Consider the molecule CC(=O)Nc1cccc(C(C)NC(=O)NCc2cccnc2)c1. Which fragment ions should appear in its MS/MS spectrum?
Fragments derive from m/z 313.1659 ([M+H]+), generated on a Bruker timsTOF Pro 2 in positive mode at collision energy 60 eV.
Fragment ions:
strong (>30%): 92.050 103.055 120.081
medium (5-30%): 77.039 80.050 91.055 93.057 93.070 109.076 118.065 119.073 135.056
weak (<5%): 65.040
CCS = 169.6
